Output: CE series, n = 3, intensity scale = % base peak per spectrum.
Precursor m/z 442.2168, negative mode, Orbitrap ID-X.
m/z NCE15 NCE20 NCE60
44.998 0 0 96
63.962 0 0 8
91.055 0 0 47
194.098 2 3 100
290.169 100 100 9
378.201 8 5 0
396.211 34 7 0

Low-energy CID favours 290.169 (C16H24N3S-), whereas high-energy CID favours 194.098 (C14H12N-).
1. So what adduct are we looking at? [M+HCOO]-
2. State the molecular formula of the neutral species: C23H31N3OS
3. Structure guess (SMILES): CN(C)C1CCCCC1NC(=S)NC(c1ccccc1)C(O)c1ccccc1
